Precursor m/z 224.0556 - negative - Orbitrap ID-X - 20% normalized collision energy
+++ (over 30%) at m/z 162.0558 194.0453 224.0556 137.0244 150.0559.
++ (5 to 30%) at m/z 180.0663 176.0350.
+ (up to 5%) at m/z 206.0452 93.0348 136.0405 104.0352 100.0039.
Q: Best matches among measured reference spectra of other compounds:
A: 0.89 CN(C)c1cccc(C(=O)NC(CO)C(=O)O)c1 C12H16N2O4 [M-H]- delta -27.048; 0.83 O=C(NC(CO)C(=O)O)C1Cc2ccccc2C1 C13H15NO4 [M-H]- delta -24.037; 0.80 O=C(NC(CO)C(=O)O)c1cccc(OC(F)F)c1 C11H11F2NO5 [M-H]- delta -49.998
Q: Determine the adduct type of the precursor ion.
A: [M-H]-
Q: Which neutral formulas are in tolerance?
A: C11H12FNOS (+2.3 ppm), C10H11NO5 (-3.8 ppm), C6H7F4N5 (-3.9 ppm); 5 CHNOPSFCl formulas within 5 ppm
Q: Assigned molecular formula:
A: C10H11NO5
Q: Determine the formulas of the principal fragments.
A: 194.0453 C9H8NO4-, 162.0558 C9H8NO2-, 150.0559 C8H8NO2-
Q: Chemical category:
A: Benzene and substituted derivatives / Benzoic acids and derivatives
Q: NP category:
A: Amino acids and Peptides; Small peptides; Dipeptides
Q: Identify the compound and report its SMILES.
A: O=C(NC(CO)C(=O)O)c1ccccc1O
Q: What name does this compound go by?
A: Madurastatin B2
